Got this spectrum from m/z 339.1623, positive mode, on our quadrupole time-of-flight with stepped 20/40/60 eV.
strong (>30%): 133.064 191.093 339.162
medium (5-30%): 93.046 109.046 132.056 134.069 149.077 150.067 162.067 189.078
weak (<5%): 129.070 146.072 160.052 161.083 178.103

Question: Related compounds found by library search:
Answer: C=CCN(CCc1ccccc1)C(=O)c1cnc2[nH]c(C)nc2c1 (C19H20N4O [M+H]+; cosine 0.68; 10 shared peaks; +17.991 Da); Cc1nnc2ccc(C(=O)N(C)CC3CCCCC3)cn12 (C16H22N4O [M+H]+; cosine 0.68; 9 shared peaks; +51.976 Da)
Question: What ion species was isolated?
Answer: [M+H]+
Question: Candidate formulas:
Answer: C19H19FN4O (+2.2 ppm), C11H23FN6O3S (+4.1 ppm), C13H21F3N4O3 (-4.6 ppm); 48 CHNOPSFCl formulas within 10 ppm
Question: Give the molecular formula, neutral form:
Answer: C19H19FN4O
Question: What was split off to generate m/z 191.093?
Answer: C10H9F
Question: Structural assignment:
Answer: Cc1nc2cc(C(=O)N(C)C(c3ccc(F)cc3)C3CC3)cnc2[nH]1
